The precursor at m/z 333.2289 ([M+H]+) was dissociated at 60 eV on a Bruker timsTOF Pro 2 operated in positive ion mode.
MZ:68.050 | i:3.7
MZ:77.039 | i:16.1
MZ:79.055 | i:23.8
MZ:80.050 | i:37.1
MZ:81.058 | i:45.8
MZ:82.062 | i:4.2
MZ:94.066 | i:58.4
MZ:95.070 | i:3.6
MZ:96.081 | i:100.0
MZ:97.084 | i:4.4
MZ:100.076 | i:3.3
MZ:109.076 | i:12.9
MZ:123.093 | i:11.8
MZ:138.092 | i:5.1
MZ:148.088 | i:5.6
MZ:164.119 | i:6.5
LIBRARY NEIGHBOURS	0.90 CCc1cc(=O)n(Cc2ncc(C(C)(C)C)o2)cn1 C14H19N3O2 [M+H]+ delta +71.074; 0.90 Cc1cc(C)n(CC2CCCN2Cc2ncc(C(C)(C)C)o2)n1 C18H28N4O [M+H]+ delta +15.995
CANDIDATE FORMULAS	C11H28N10S (-0.9 ppm), C18H28N4O2 (+1.2 ppm), C16H33N2O3P (-3.8 ppm), C17H33ClN2O2 (-4.3 ppm); 15 CHNOPSFCl formulas within 10 ppm
FORMULA	C18H28N4O2
FRAGMENTS	109.076 C6H9N2+; 96.081 C6H10N+; 94.066 C6H8N+; 81.058 C5H7N+; 80.050 C5H6N+
GROUPS	tertiary amine, morpholine, pyrazole
SMILES	Cc1nn(Cc2ncc(C(C)(C)C)o2)c(C)c1C1COCCN1C
NAME	3-{1-[(5-tert-butyl-1,3-oxazol-2-yl)methyl]-3,5-dimethyl-1H-pyrazol-4-yl}-4-methylmorpholine
